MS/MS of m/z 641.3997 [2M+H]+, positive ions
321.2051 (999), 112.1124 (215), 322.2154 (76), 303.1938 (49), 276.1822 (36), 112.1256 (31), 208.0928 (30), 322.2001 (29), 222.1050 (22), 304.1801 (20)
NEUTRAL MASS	320.1961
FORMULA	C15H24N6O2
GROUPS	amide; tertiary amine; piperidine
SMILES	Cc1nnc2n1CC(C(N)=O)N(C(=O)CN1CCC(C)CC1)C2
INSTRUMENT	Bruker timsTOF Pro 2
COLLISION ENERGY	40 eV
CCS	251.5
